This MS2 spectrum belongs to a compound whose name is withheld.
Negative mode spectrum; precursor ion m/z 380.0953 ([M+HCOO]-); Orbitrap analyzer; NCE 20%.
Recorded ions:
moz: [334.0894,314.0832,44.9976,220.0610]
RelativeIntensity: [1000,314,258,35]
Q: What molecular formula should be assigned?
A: C17H15F2NO4
Q: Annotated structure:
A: CC(O)(CNC(=O)c1ccc(F)cc1F)c1ccc2c(c1)OCO2
